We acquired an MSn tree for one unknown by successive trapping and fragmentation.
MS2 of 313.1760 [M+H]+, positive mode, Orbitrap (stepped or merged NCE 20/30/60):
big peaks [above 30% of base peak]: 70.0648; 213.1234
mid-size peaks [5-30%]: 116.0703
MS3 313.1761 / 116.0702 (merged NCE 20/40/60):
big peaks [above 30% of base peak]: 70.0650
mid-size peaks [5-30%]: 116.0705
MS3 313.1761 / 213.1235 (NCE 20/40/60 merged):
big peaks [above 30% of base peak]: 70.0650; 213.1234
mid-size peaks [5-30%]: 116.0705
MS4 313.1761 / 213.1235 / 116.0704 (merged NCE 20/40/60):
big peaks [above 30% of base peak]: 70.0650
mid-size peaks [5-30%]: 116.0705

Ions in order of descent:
C15H25N2O5+, minus C10H15NO3 gives C5H10NO2+
C15H25N2O5+, minus C5H8O2 gives C10H17N2O3+, minus C5H7NO gives C5H10NO2+
formula: C15H24N2O5
smiles: CC(C)(C)OC(=O)N1CCCC1C(=O)N1CCCC1C(=O)O
name: Boc-Pro-Pro-OH
